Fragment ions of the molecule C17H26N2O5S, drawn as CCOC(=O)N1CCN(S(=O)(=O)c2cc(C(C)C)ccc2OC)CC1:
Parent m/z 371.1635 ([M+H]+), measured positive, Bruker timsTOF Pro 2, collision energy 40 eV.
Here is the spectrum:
Mass: 119.0860,107.0496,91.0549,213.0585,165.0914,147.0915,177.0918,121.0654,77.0392,121.1017,93.0704,117.0699,79.0544,149.0961,105.0706,137.0958
Intensity: 999,928,843,376,362,311,234,229,217,200,194,154,142,134,109,107
